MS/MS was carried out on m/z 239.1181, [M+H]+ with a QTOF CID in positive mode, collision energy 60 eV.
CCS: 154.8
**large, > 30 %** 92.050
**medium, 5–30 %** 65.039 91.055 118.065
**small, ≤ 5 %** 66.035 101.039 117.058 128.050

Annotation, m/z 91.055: C7H7+
Which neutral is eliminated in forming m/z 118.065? C7H7NO
Give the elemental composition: C15H14N2O
Index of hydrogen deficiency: 10
Translate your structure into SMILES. Cc1cccc(C(=O)N2CCc3ccccc32)n1
